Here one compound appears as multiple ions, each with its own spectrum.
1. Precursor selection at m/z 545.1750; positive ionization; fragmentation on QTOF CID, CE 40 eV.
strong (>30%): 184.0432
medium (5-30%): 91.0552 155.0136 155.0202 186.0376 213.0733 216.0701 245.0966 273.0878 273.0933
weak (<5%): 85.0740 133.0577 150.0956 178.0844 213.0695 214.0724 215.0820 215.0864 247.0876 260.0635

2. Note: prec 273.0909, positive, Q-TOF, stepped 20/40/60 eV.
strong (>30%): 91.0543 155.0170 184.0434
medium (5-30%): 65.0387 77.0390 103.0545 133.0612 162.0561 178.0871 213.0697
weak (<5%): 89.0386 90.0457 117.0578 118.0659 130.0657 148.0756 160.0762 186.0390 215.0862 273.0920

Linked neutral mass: 272.0839 from 545.1750 as [2M+H]+, 272.0836 from 273.0909 as [M+H]+
1. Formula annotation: C11H16N2O4S
2. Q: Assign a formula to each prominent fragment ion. from the [2M+H]+ precursor, 216.0701 C9H14NO3S+; 213.0695 C9H13N2O2S+; 184.0432 C8H10NO2S+; 178.0844 C10H12NO2+; 91.0552 C7H7+
3. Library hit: 2-methoxy-N-{[3-(methylsulfamoyl)phenyl]methyl}acetamide
4. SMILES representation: CNS(=O)(=O)c1cccc(CNC(=O)COC)c1
